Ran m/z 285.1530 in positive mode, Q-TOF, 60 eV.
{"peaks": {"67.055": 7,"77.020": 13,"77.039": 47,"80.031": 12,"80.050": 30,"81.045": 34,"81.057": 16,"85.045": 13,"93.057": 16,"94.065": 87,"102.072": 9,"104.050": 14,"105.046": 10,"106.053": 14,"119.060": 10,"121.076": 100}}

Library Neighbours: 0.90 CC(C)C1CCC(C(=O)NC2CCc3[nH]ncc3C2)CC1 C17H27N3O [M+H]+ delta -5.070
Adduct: [M+H]+
Formula: C13H18F2N4O
Smiles: O=C(NC1CCc2[nH]ncc2C1)N1CCCC1C(F)F
